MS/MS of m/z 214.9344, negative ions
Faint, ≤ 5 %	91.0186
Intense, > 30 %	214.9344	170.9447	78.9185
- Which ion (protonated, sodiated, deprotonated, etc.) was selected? [M-H]-
- Chemical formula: C7H5BrO3
- Elemental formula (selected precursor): C7H4BrO3-
- Write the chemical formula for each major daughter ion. 170.9447 C6H4BrO-, 91.0186 C6H3O-, 78.9185 Br-
- What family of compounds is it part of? Benzene and substituted derivatives / Benzoic acids and derivatives
- SMILES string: O=C(O)c1ccc(Br)c(O)c1
- Any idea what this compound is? 4-Bromo-3-hydroxybenzoic acid
- MS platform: Orbitrap ID-X
- Energy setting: NCE 20
